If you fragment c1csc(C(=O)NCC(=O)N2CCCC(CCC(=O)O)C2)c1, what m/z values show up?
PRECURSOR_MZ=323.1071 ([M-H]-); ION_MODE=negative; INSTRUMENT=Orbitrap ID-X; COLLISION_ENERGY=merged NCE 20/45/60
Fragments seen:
[
41.998/8.0
82.996/35.8
99.020/2.5
122.007/4.7
156.103/43.1
165.996/16.7
195.114/14.2
323.106/100.0
]
